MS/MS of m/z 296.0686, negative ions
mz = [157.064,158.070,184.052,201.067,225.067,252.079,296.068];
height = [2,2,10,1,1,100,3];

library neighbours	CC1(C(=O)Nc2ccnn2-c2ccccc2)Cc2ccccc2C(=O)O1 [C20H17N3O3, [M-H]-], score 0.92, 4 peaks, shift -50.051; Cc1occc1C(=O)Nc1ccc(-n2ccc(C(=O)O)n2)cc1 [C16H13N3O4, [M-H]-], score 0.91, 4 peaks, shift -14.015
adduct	[M-H]-
candidate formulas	C16H7N7 (-1.4 ppm), C18H10F3N (-2.2 ppm), C14H16ClNO4 (-3.1 ppm), C15H11N3O4 (+3.1 ppm), C10H11F4N3O3 (+7.5 ppm); 45 CHNOPSFCl formulas within 10 ppm
formula	C15H11N3O4
smiles	O=C(Nc1ccc(-n2ccc(C(=O)O)n2)cc1)c1ccoc1
instrument	Bruker timsTOF Pro 2
collision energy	20 eV
ccs	170.1
